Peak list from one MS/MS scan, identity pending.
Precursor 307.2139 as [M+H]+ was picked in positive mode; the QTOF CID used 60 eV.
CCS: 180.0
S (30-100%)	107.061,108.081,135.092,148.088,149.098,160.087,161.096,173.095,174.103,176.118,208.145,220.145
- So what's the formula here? C16H26N4O2
- Name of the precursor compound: 4-[2-(methoxymethyl)-6-methylpyrimidin-4-yl]-6,6-dimethyl-1-(propan-2-yl)piperazin-2-one
- Inferred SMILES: COCc1nc(C)cc(N2CC(=O)N(C(C)C)C(C)(C)C2)n1
